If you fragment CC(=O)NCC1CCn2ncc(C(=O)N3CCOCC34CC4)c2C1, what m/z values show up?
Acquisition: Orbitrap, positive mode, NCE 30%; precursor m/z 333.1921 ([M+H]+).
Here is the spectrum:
MAJOR, 30-100%: 238.1186 / 220.1081 [C11H14N3O2+] | MODERATE, 5-30%: 202.0972 [C11H12N3O+] | MINOR, 0-5%: 160.0755
